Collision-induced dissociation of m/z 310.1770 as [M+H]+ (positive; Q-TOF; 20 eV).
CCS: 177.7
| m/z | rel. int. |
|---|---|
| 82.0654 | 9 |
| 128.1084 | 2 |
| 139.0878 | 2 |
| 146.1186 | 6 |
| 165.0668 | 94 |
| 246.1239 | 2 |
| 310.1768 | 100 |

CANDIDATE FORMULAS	C15H23N3O4 (+2.8 ppm), C13H20FN7O (-5.2 ppm), C15H24ClN5 (-7.4 ppm); 20 CHNOPSFCl formulas within 10 ppm
FORMULA	C15H23N3O4
SMILES	CCOC1CC(O)(CNC(=O)Nc2ccc(OC)nc2C)C1
NAME	3-[(3-ethoxy-1-hydroxycyclobutyl)methyl]-1-(6-methoxy-2-methylpyridin-3-yl)urea
